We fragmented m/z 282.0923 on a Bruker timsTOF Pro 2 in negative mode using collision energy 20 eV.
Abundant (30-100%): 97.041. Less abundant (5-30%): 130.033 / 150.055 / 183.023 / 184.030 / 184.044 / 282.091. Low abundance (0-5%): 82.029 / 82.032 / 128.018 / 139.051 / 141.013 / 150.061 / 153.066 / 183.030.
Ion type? [M-H]-
Neutral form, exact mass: 283.0991
Ion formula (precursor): C12H16N3O3S-
Annotated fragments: 184.044 C8H10NO2S-; 183.023 C7H7N2O2S-; 97.041 C4H5N2O-
Ion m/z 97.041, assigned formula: C4H5N2O-
To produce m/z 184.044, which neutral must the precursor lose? C4H6N2O
What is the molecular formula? C12H17N3O3S
Rings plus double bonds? 6
Functional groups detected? amide, thioether
Give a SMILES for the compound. Cc1cc(NC(=O)C(C)SCC(=O)NC2CC2)no1
